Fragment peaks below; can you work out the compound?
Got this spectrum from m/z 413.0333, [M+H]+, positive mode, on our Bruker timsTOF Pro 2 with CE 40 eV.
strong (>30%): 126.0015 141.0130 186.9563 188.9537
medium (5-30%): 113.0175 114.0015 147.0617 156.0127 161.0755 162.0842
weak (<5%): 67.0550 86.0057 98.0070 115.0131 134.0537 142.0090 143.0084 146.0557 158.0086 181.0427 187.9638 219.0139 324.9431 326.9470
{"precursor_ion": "C17H19BrFN2O2S+", "formula": "C17H18BrFN2O2S", "rdbe": "9", "smiles": "COCc1ncsc1C(=O)NC(CC1CC1)c1cc(F)cc(Br)c1"}
